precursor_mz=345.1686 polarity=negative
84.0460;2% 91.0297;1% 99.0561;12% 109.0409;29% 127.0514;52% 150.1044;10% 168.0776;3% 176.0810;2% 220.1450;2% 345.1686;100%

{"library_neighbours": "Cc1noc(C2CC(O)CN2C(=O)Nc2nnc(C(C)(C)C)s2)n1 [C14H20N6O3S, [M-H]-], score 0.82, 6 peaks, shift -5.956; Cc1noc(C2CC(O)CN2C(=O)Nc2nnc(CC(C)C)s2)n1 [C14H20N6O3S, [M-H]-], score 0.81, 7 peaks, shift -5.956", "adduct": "[M-H]-", "formula": "C16H22N6O3", "smiles": "Cc1noc(C2CC(O)CN2C(=O)Nc2ccc(C(C)(C)C)nn2)n1", "instrument": "Bruker timsTOF Pro 2", "collision_energy": "stepped 20/40/60 eV", "ccs": "194.3"}
